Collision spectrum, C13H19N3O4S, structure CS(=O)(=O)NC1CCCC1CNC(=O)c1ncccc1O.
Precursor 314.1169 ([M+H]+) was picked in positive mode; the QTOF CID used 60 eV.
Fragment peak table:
| m/z | intensité | attribution |
| --- | --- | --- |
| 66.034 | 2 | C4H4N+ |
| 77.039 | 4 | C6H5+ |
| 79.055 | 14 | C6H7+ |
| 81.071 | 18 | C6H9+ |
| 94.029 | 100 | C5H4NO+ |
| 98.097 | 5 | C6H12N+ |
| 112.040 | 6 |  |
| 122.024 | 15 | C6H4NO2+ |
CCS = 165.9
